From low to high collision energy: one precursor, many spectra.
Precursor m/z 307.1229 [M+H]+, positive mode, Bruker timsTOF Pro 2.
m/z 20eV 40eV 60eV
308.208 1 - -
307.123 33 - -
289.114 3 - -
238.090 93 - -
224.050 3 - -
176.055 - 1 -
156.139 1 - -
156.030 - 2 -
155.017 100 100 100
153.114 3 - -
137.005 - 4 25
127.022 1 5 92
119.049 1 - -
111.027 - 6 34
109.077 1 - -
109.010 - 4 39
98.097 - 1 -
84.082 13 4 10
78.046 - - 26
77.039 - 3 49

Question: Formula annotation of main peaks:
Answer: 238.090 C12H16NO2S+, 155.017 C7H7O2S+, 137.005 C7H5OS+, 127.022 C6H7OS+, 111.027 C6H7S+, 109.010 C6H5S+, 84.082 C5H10N+, 78.046 C6H6+
Question: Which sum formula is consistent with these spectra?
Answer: C14H18N4O2S
Question: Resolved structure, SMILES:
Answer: Cc1sc(C(=O)O)cc1CN1CCCC(n2cncn2)C1
Question: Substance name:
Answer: 5-methyl-4-{[3-(1H-1,2,4-triazol-1-yl)piperidin-1-yl]methyl}thiophene-2-carboxylic acid
